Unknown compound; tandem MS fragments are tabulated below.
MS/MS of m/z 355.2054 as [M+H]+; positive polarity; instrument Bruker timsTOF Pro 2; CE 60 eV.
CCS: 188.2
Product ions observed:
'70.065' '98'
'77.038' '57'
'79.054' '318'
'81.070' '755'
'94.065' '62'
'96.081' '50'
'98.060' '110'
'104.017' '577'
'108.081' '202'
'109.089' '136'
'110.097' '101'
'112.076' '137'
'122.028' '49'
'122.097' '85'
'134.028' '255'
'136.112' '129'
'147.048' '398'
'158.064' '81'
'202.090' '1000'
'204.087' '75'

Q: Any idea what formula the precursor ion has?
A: C18H31N2O3S+
Q: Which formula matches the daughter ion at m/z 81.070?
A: C6H9+
Q: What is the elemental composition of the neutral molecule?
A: C18H30N2O3S
Q: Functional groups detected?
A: amide; tertiary amine
Q: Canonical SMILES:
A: C1CC1C(C)N(C(=O)CN1CCC2(CCC2)S(=O)(=O)CC1)C1CC1
